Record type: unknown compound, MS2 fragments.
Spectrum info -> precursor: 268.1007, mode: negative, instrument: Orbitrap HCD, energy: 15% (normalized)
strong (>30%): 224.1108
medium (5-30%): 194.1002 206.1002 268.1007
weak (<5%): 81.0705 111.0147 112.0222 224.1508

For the [M-H]- case the neutral comes to 268.1007 + 1.0073 = 269.1080 Da.
Candidates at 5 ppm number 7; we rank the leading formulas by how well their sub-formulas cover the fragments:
C13H19NO3S -2.2 ppm, 99%
C7H20N5O2PS +1.6 ppm, 13%
C11H21F2NS2 -1.4 ppm, 7%
In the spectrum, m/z 206.1002 is attributed to C12H16NS- from C13H19NO3S, which C7H20N5O2PS cannot reproduce.
Highest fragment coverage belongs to C13H19NO3S, which deviates by -2.2 ppm and has RDBE 5.
Product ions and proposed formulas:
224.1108 C12H18NOS-, loss of carbon dioxide (CO2)
206.1002 C12H16NS-, loss of CH2O3
194.1002 C11H16NS-, loss of C2H2O3
112.0222 C5H6NS-, loss of C8H12O3
81.0705 C6H9-, loss of C7H9NO3S
Confirmed: O=C(O)c1sccc1CN1CCCCCC1CO (C13H19NO3S).
